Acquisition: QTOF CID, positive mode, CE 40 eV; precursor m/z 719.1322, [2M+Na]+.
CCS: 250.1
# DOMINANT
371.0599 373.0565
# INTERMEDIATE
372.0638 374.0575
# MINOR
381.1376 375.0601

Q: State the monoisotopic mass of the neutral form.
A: 348.0699
Q: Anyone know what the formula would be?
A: C17H17ClN2O2S
